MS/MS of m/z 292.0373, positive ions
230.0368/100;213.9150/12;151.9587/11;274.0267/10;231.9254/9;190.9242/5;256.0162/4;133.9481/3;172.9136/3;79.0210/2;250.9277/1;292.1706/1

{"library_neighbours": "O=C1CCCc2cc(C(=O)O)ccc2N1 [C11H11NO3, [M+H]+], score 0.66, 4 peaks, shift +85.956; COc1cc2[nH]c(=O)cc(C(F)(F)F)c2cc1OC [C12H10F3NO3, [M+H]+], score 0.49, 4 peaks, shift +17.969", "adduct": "[M+H]+", "formula": "C14H10ClNO4", "instrument": "Orbitrap ID-X", "collision_energy": "NCE 20"}
